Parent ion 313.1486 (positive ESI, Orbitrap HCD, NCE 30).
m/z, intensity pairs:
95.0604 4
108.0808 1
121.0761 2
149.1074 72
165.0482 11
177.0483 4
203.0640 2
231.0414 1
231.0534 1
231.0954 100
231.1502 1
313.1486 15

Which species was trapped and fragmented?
[M+H]+
Formula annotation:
C17H20N4S
Major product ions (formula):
231.0954 C13H15N2S+; 177.0483 C9H9N2S+; 165.0482 C8H9N2S+; 149.1074 C9H13N2+; 95.0604 C5H7N2+
Resolved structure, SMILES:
Cc1cccc2sc(N3CCCCC3c3cnn(C)c3)nc12
